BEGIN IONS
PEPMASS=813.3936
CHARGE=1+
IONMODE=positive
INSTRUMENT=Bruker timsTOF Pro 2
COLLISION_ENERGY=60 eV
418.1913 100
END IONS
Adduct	[2M+Na]+
Neutral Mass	395.2009
Formula	C23H26FN3O2
